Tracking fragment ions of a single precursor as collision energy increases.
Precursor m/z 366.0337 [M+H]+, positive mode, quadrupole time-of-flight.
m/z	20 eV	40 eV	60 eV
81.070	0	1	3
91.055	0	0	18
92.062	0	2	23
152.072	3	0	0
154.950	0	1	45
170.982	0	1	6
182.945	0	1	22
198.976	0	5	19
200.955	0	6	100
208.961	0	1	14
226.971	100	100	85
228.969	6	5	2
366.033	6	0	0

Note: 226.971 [C9H8BrO2+] is the top peak at low CE, replaced by 200.955 [C7H6BrO2+] once the energy is high.
What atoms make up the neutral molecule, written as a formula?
C16H16BrNO4
Canonical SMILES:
O=C1CC2(CCC2)C(=O)N1Cc1cc2c(cc1Br)OCCO2
Name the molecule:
6-[(7-bromo-2,3-dihydro-1,4-benzodioxin-6-yl)methyl]-6-azaspiro[3.4]octane-5,7-dione
